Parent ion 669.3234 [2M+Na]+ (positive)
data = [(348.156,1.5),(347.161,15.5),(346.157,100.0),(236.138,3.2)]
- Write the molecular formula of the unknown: C16H25N3O2S
- What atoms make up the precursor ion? C32H50N6NaO4S2+
- For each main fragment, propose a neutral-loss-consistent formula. 236.138 C10H19N3NaO2+
- SMILES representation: CC(c1cccs1)N(C)C(=O)CN(CC(N)=O)C1CCCC1
- Which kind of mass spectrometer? Bruker timsTOF Pro 2
- Collision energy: 20/40/60 eV combined
- CCS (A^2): 250.9
